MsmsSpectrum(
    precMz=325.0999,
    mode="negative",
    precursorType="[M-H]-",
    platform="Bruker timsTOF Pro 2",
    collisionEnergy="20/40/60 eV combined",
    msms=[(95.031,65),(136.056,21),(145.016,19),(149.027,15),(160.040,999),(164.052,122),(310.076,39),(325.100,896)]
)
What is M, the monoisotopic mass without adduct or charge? 326.1067
Formula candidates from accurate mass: C18H15FN2O3 (+1.6 ppm), C13H16ClFN6O (+4.2 ppm), C11H20FN2O6P (+8.8 ppm), C9H18F4N2O6 (-9.0 ppm); 63 CHNOPSFCl formulas within 10 ppm
Candidate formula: C18H15FN2O3
Tentative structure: CC(NC(=O)c1ccc2c(c1)C(=O)N(C)C2=O)c1cccc(F)c1
